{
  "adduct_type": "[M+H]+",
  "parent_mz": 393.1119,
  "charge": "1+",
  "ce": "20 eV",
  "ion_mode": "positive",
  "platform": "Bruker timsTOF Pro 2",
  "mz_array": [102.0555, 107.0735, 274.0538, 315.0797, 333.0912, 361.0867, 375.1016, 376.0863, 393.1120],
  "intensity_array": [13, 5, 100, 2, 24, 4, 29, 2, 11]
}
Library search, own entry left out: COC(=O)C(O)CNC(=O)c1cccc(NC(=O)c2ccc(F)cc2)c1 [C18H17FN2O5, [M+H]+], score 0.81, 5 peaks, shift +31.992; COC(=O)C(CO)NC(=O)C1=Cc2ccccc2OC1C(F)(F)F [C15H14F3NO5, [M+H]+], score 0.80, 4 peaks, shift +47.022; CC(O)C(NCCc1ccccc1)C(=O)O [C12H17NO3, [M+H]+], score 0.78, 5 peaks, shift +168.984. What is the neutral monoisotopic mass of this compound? 392.1042. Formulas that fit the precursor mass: C18H20N2O6S (+1.1 ppm), C19H21FN2O2S2 (+4.5 ppm), C24H15F3O2 (+5.6 ppm), C9H14ClF5N10 (+8.8 ppm); 179 CHNOPSFCl formulas within 10 ppm. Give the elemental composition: C18H20N2O6S. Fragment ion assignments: 375.1016 C18H19N2O5S+; 333.0912 C16H17N2O4S+; 274.0538 C14H12NO3S+. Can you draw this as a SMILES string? COC(=O)C(CO)NC(=O)c1cccc(S(=O)(=O)Nc2cccc(C)c2)c1.
